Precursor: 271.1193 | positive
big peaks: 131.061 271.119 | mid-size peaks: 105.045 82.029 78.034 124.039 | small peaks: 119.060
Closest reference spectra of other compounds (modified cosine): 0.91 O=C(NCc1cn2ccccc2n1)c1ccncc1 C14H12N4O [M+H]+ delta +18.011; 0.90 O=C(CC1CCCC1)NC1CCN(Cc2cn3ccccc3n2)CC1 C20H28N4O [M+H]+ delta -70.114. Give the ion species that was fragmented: [M+H]+. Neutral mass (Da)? 270.1117. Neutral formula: C14H14N4O2. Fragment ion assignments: 131.061 C8H7N2+, 105.045 C6H5N2+, 82.029 C4H4NO+. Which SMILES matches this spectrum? Cc1noc(C)c1C(=O)NCc1cn2ccccc2n1. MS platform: Bruker timsTOF Pro 2. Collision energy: 20/40/60 eV combined. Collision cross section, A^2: 163.8.
